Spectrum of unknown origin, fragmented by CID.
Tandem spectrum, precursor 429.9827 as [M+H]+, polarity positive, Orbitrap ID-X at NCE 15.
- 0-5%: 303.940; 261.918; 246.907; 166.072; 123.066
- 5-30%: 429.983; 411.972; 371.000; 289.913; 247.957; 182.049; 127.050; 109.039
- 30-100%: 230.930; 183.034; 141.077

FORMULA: C13H12IN5O2S
NAME: 2-iodo-N-({2-[(3-methyl-1H-pyrazol-5-yl)carbonyl]hydrazino}carbothioyl)benzamide
SMILES: Cc1cc(C(=O)NNC(=S)NC(=O)c2ccccc2I)n[nH]1
